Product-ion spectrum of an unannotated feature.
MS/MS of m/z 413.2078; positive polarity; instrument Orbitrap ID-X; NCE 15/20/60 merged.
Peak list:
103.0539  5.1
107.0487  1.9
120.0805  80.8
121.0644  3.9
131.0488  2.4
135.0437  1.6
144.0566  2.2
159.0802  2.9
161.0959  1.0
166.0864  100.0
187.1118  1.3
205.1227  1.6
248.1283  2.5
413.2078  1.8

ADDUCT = [M+H]+
FORMULA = C23H28N2O5
SMILES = C(NC(=O)NC(Cc1ccccc1)C(=O)O)C1(c2ccc(OC)cc2)CCOCC1
